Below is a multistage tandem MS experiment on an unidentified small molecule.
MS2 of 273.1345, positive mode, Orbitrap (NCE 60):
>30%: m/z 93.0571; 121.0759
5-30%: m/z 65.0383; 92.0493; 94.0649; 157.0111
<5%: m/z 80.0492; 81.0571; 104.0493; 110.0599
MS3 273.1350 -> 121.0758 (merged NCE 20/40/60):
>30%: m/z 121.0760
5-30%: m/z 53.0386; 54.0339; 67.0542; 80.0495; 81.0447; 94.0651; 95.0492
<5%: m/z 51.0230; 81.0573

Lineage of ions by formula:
C14H17N4O2+ -(C7H8N2O2)-> C7H9N2+
Which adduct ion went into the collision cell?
[M+H]+
So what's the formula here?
C14H16N4O2
SMILES:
O=C(NOCc1cccnc1)C1CCCc2cn[nH]c21
